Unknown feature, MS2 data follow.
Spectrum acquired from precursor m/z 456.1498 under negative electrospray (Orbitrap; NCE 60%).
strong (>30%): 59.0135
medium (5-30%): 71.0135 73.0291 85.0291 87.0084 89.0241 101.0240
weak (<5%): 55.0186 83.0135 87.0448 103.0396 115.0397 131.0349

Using [M-H]-, the arithmetic 456.1498 + 1.0073 gives 457.1571 Da for M.
We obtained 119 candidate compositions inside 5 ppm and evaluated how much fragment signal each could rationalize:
C13H24FN7O10 +0.5 ppm, 100%
C19H22F3N5O5 -0.5 ppm, 100%
C14H28N5O10P -0.7 ppm, 100%
C20H27NO11 -2.9 ppm, 100%
Tied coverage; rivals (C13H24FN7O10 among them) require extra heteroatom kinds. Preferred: C20H27NO11, -2.9 ppm, RDBE 8.
Identify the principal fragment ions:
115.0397 C5H7O3-, loss of C15H19NO8
101.0240 C4H5O3-, loss of C16H21NO8
89.0241 C3H5O3-, loss of C17H21NO8
87.0084 C3H3O3-, loss of C17H23NO8
85.0291 C4H5O2-, loss of C16H21NO9
73.0291 C3H5O2-, loss of C17H21NO9
71.0135 C3H3O2-, loss of C17H23NO9
59.0135 C2H3O2-, loss of C18H23NO9; acetate or sugar cross-ring ion
Substructure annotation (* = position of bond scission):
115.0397 *C(C)C(O)C(O)C(*)O
85.0291 *C(C)C(O)C(*)O
The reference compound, CC1OC(OC2C(OC(C#N)c3ccc(O)cc3)OC(CO)C(O)C2O)C(O)C(O)C1O, has the formula C20H27NO11.
